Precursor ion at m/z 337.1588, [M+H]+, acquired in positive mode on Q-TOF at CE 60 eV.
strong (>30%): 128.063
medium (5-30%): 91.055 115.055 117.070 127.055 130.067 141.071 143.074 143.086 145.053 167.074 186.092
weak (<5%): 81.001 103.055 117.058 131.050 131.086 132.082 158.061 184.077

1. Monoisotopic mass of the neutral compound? 336.1508
2. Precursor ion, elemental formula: C17H25N2O3S+
3. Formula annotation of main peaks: 141.071 C11H9+; 128.063 C10H8+; 127.055 C10H7+; 117.070 C9H9+; 115.055 C9H7+
4. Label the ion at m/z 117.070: C9H9+
5. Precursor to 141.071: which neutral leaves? C6H16N2O3S
6. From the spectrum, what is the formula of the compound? C17H24N2O3S
7. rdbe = 7
8. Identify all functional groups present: sulfone; urea; benzene ring
9. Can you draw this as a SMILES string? CC(CCS(C)(=O)=O)NC(=O)N1CCC=C(c2ccccc2)C1
